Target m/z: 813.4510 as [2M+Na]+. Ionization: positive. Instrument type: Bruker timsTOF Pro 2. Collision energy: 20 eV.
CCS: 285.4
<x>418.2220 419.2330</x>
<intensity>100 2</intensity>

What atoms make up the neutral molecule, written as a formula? C22H29N5O2
